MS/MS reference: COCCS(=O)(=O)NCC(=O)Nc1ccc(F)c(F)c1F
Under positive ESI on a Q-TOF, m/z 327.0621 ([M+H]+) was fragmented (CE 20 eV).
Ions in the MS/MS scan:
152.038 (100) C4H10NO3S+
123.011 (49) C3H7O3S+
122.027 (16) C3H8NO2S+
327.062 (3) C11H14F3N2O4S+
120.012 (3) C3H6NO2S+
267.006 (2) C8H6F3N2O3S+
295.037 (2) C10H10F3N2O3S+
